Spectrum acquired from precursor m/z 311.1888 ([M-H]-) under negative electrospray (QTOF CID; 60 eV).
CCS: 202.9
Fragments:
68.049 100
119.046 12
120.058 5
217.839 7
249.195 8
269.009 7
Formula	C18H24N4O
Smiles	CCn1nncc1C(=O)NCC1CCC(C)(C)c2ccccc21
